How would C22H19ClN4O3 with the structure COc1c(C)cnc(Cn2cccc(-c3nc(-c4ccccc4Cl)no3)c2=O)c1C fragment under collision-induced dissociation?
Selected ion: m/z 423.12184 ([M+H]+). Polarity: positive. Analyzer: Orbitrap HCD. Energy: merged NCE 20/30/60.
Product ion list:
227.11777 100 C14H15N2O+
271.10771 70
120.08041 61 C8H10N+
423.12147 49 C22H20ClN4O3+
212.09427 31
168.10174 22
93.06950 21
150.09113 16 C9H12NO+
211.08653 5 C13H11N2O+
95.04875 5
91.05384 5 C7H7+
183.09160 5 C12H11N2+
